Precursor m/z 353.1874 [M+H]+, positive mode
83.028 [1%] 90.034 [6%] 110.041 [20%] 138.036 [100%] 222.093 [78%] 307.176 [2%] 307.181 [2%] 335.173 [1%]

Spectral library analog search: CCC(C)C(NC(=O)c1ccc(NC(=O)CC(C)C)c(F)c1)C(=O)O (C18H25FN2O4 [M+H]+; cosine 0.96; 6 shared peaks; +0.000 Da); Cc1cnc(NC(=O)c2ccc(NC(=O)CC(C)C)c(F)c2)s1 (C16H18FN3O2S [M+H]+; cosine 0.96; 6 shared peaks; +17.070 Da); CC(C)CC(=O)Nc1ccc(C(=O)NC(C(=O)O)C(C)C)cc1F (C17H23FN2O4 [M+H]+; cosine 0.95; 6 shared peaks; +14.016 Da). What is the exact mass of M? 352.1798. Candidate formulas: C18H25FN2O4 (+0.8 ppm), C11H22F6N6 (-2.5 ppm), C16H22F2N6O (-6.2 ppm), C16H25ClN6O (+6.5 ppm); 45 CHNOPSFCl formulas within 10 ppm. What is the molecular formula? C18H25FN2O4. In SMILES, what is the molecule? CC(C)CC(=O)Nc1ccc(C(=O)NC(CC(C)C)C(=O)O)cc1F. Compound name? (2R)-2-{[3-fluoro-4-(3-methylbutanamido)phenyl]formamido}-4-methylpentanoic acid. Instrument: Bruker timsTOF Pro 2. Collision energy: stepped 20/40/60 eV. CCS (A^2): 216.8.
